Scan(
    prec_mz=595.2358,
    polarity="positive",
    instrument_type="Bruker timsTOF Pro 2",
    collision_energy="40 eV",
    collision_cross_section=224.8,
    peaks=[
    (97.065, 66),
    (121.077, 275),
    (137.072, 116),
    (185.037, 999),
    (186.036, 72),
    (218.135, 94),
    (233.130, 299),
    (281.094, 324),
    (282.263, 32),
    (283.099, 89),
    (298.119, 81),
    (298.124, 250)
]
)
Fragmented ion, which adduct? [2M+H]+. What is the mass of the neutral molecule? 297.1147. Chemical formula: C13H19N3O3S. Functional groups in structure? amide, aniline nitrogen, sulfonamide, benzene ring. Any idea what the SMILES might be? CNc1ccc(S(N)(=O)=O)cc1NC(=O)C1CC1(C)C. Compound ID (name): (1S)-2,2-dimethyl-N-[2-(methylamino)-5-sulfamoylphenyl]cyclopropane-1-carboxamide.
